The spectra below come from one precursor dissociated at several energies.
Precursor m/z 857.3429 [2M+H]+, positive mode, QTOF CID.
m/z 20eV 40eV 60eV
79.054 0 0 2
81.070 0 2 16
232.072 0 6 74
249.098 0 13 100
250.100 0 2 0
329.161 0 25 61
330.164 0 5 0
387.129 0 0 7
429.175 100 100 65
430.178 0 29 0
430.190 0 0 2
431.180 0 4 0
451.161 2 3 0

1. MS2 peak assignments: 329.161 C17H21N4O3+; 249.098 C11H13N4O3+; 232.072 C11H10N3O3+; 81.070 C6H9+
2. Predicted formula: C19H23F3N4O4
3. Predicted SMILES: CCCn1c(=O)[nH]c(=O)c2cc(C(=O)NC3CCCC(OCC(F)(F)F)C3)cnc21
4. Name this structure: 2,4-dioxo-1-propyl-N-[3-(2,2,2-trifluoroethoxy)cyclohexyl]-1H,2H,3H,4H-pyrido[2,3-d]pyrimidine-6-carboxamide
